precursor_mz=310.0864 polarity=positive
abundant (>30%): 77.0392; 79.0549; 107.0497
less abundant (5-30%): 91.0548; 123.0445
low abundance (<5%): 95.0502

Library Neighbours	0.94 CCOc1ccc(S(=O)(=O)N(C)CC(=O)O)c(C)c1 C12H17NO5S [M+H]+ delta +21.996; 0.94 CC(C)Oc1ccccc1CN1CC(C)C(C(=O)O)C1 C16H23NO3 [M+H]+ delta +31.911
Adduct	[M+H]+
Formula	C13H15N3O4S
Precursor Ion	C13H16N3O4S+
Diagnostic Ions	77.0392 = phenyl
Groups	sulfonamide; benzene ring
Name	4-ethoxy-N-(6-hydroxypyridazin-3-yl)-2-methylbenzene-1-sulfonamide
Smiles	c1(OCC)ccc(S(=O)(=O)Nc2ccc(O)nn2)c(C)c1
Instrument	Bruker timsTOF Pro 2
Collision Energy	60 eV
Ccs	172.6
